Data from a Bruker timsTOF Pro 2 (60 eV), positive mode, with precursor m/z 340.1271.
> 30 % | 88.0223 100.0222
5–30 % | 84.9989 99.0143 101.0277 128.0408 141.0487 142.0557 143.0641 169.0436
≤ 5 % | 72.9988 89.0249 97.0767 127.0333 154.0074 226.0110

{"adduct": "[M+H]+", "neutral_mass": "339.1188", "precursor_ion": "C14H22N5OS2+", "formula": "C14H21N5OS2", "smiles": "CCC(CC)c1nnc(NC(=O)c2sc(N(C)C)nc2C)s1"}
